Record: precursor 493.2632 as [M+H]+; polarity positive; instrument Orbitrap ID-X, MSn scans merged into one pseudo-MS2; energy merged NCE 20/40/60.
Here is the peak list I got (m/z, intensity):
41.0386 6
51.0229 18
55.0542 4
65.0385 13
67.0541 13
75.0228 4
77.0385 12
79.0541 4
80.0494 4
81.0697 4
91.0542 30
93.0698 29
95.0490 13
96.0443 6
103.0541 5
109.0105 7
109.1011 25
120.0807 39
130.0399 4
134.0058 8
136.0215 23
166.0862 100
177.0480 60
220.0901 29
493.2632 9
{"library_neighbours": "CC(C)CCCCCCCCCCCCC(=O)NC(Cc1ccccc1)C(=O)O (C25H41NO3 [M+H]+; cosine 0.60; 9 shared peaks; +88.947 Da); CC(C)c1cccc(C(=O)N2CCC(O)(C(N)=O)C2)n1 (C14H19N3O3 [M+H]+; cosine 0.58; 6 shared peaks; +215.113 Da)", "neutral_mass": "492.2559", "candidate_formulas": "C28H36N4O2S (+0.1 ppm), C20H44Cl2FN4O2P (-0.8 ppm), C16H37FN6O10 (+0.8 ppm), C23H39F3N4S2 (-1.8 ppm), C24H45Cl2F3S (-2.4 ppm); 100 CHNOPSFCl formulas within 5 ppm", "formula": "C28H36N4O2S", "precursor_ion": "C28H37N4O2S+", "rdbe": "13", "class": "Diazinanes / Piperazines", "name": "Lurasidone", "smiles": "O=C1C2C3CCC(C3)C2C(=O)N1CC1CCCCC1CN1CCN(c2nsc3ccccc23)CC1"}
